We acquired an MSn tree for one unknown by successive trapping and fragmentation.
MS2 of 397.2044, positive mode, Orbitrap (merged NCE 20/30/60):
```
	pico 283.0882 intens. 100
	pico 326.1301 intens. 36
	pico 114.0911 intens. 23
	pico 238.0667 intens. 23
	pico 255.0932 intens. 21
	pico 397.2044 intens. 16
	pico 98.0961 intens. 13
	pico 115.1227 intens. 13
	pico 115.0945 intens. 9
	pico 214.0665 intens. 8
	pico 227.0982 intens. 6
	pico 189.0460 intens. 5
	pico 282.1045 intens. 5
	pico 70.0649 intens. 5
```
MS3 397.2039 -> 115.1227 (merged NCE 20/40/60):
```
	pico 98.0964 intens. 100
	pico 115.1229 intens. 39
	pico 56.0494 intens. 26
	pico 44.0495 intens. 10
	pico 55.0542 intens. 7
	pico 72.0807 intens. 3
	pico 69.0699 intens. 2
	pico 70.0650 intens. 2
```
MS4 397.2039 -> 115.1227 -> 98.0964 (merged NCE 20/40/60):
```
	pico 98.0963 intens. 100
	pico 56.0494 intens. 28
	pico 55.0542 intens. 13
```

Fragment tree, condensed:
C22H26FN4O2+ -(C16H11FN2O2)-> C6H15N2+ -(H3N)-> C6H12N+
Adduct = [M+H]+
Formula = C22H25FN4O2
Smiles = Cc1[nH]c(C=C2C(=O)Nc3ccc(F)cc32)c(C)c1C(=O)NCCN1CCCC1
Name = Toceranib
